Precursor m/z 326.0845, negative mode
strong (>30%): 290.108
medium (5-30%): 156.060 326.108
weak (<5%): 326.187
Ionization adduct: [M+Cl]-
Which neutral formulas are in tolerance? C12H19ClFN3O2 (+0.4 ppm), C13H17N5OS (-1.0 ppm), C8H17F4N5S (+3.5 ppm), C15H18ClN3O (+4.3 ppm), C10H18FN5O2S (-4.9 ppm); 15 CHNOPSFCl formulas within 5 ppm
What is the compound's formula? C13H17N5OS
Calculated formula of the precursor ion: C13H17ClN5OS-
Interpreted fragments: 290.108 C13H16N5OS-, 156.060 C6H10N3S-
What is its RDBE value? 8
Annotation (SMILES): CC(C)(C)c1nsc(NC(=O)NCc2cccnc2)n1
Instrument: Orbitrap ID-X
Energy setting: NCE 15%
